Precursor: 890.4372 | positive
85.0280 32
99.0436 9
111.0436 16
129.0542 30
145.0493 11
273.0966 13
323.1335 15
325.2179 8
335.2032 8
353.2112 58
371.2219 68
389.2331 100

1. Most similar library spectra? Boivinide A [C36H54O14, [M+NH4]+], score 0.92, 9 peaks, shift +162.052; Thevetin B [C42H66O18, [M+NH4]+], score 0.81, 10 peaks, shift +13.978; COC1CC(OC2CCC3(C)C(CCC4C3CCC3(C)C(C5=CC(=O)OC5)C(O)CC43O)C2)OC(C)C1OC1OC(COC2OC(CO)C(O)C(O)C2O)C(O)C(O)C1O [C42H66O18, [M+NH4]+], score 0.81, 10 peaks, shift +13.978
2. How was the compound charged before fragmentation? [M+NH4]+
3. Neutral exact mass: 872.4042
4. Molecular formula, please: C42H64O19
5. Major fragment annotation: 389.2331 C23H33O5+; 371.2219 C23H31O4+; 353.2112 C23H29O3+
6. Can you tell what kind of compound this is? Steroid lactones
7. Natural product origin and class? Terpenoids > Steroids
8. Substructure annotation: lactone, aldehyde, alcohol, methoxy, glycoside, steroid-type tetracycle
9. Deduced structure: COC1C(O)C(OC2CCC3(C=O)C(CCC4C3CCC3(C)C(C5=CC(=O)OC5)CCC43O)C2)OC(C)C1OC1OC(COC2OC(CO)C(O)C(O)C2O)C(O)C(O)C1O
10. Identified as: Thevetin A
11. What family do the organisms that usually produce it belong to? Apocynaceae
12. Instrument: Orbitrap ID-X
13. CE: 20% (normalized)
